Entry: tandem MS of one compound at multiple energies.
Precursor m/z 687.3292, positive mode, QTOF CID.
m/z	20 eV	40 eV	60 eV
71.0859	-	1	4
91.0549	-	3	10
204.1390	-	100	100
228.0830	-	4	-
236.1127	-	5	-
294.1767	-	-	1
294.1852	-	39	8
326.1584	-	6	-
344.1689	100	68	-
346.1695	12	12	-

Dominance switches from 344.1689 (C20H26NO2S+) to 204.1390 (C13H18NO+) across the collision energy range.
- How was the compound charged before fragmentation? [2M+H]+
- Exercise: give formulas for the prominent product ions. 344.1689 C20H26NO2S+, 204.1390 C13H18NO+
- What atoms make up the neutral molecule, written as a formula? C20H25NO2S
- Compound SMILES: c1(CS(=O)Cc2cccc(NC(=O)C(C)(C)CC)c2)ccccc1
